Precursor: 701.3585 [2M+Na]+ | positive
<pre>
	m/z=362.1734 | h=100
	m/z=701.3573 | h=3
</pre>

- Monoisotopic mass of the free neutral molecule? 339.1834
- what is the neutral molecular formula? C21H25NO3
- Can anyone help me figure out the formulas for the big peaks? 362.1734 C21H25NNaO3+
- Instrument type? Bruker timsTOF Pro 2
- CE: stepped 20/40/60 eV
- CCS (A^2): 284.5
